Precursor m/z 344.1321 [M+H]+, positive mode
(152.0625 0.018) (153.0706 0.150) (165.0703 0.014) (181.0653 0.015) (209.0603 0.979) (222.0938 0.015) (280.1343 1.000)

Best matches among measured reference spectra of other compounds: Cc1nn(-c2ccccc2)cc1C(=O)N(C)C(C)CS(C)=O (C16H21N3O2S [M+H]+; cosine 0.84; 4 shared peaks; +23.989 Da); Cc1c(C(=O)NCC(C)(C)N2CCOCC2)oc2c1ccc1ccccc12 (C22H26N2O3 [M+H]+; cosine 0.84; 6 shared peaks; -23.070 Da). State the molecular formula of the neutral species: C19H21NO3S. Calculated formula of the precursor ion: C19H22NO3S+. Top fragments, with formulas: 280.1343 C18H18NO2+, 209.0603 C14H9O2+, 153.0706 C12H9+. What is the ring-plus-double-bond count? 10. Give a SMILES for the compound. c12ccccc1c1oc(C(=O)N(C)C(C)CS(C)=O)c(C)c1cc2. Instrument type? Bruker timsTOF Pro 2. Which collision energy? 40 eV. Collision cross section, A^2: 179.7.
